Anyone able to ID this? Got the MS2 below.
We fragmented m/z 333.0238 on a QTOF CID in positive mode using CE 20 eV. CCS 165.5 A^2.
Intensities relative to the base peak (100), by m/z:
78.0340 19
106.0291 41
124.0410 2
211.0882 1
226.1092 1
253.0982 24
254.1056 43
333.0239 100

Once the [M+H]+ adduct is accounted for, M = 333.0238 - 1.0073 = 332.0165 Da.
Allowing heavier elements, C15H13BrN2O2 fits at +1.5 ppm (RDBE 10).
Going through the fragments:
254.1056 C15H14N2O2+, loss of a bromine radical (Br)
253.0982 C15H13N2O2+, loss of hydrogen bromide (BrH)
106.0291 C6H4NO+, loss of C9H10BrNO
78.0340 C5H4N+, loss of C10H10BrNO2
The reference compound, CC1CN(C(=O)c2ccccn2)c2cc(Br)ccc2O1, has the formula C15H13BrN2O2.
